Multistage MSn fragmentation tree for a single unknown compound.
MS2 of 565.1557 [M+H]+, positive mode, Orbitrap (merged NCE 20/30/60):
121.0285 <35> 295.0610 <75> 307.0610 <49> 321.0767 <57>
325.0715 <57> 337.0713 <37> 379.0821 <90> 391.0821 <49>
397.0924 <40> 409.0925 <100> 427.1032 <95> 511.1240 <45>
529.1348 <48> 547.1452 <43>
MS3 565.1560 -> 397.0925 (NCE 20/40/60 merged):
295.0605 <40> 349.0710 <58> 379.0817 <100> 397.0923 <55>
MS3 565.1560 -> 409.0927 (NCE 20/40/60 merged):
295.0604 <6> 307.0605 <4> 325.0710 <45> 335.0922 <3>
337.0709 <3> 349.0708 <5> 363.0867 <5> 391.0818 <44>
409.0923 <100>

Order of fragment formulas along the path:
C26H29O14+ -(C5H12O6)-> C21H17O8+
C26H29O14+ -(C4H12O6)-> C22H17O8+
1. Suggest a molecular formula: C26H28O14
2. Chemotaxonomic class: Flavonoids / Flavonoid glycosides
3. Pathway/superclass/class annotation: Shikimates and Phenylpropanoids; Flavonoids
4. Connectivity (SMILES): O=c1cc(-c2ccc(O)cc2)oc2c(C3OC(CO)C(O)C(O)C3O)c(O)c(C3OCC(O)C(O)C3O)c(O)c12
5. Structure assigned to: Corymboside
